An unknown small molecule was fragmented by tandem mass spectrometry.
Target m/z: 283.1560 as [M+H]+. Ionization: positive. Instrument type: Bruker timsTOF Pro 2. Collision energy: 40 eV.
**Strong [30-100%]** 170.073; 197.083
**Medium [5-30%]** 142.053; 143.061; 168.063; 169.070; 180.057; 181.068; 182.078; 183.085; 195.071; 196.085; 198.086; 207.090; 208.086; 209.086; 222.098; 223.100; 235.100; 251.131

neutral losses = CH4O (methanol) to 251.131
formula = C16H18N4O
groups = methoxy, aniline nitrogen, nitrile, benzene ring, piperidine, pyrazole
smiles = N1(c2cccc(-n3cccn3)c2C#N)CCC(OC)CC1
name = 2-(4-methoxypiperidin-1-yl)-6-(1H-pyrazol-1-yl)benzonitrile
